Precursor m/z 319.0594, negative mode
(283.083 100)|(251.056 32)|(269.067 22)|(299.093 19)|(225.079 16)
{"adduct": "[M+Cl]-", "neutral_mass": "284.0909", "formula": "C14H12N4O3", "smiles": "COC(=O)c1[nH]ncc1NC(=O)c1ccc2cc[nH]c2c1", "instrument": "Orbitrap ID-X", "collision_energy": "NCE 20%"}
